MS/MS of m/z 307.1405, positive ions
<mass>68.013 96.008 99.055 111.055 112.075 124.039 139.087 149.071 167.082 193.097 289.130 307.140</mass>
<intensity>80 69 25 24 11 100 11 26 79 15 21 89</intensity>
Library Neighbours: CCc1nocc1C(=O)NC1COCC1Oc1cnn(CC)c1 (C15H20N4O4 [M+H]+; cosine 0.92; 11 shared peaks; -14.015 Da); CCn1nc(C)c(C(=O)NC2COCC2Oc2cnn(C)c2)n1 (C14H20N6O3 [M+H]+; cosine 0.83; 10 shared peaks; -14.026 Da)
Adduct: [M+H]+
Neutral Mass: 306.1328
Formula: C14H18N4O4
Smiles: CCc1nocc1C(=O)NC1COCC1Oc1cnn(C)c1
Instrument: Bruker timsTOF Pro 2
Collision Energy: stepped 20/40/60 eV
Ccs: 172.7
